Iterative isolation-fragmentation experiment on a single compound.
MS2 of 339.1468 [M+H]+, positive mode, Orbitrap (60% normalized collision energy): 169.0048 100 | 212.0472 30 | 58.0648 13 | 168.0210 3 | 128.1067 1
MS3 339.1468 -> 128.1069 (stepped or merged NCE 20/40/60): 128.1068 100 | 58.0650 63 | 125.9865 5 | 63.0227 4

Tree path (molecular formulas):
C17H24ClN2O3+ -(C10H10ClNO2)-> C7H14NO+
FORMULA: C17H23ClN2O3
SMILES: CCN1CCC2(CC1)OCCN2C(=O)c1ccc(OC)c(Cl)c1
